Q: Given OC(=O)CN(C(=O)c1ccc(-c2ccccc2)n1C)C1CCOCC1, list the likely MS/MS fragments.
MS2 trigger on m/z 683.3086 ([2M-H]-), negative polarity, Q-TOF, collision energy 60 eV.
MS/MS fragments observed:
strong (>30%): 156.081 213.104 297.161 341.151
medium (5-30%): 142.065 154.066 198.091 212.095 212.108 267.149
weak (<5%): 140.070
CCS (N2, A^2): 264.7
